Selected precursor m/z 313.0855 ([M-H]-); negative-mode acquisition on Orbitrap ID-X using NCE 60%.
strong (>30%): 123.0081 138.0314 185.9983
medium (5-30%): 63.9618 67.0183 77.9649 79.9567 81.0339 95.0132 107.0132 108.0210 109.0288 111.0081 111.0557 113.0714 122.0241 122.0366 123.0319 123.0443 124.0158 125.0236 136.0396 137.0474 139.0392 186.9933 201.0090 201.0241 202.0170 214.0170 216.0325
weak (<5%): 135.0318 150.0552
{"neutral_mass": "314.0936", "fragments": "216.0325 C8H10NO4S-; 202.0170 C7H8NO4S-; 201.0090 C7H7NO4S-; 185.9983 C7H6O4S-; 123.0443 C7H7O2-; 122.0366 C7H6O2-; 111.0557 C5H7N2O-; 63.9618 O2S-", "formula": "C13H18N2O5S", "groups": "amide, methoxy, sulfonamide, benzene ring", "smiles": "c1(OC)cc(S(=O)(=O)NCC(=O)NC2CC2)ccc1OC", "name": "N-cyclopropyl-2-{[(3,4-dimethoxyphenyl)sulfonyl]amino}acetamide"}
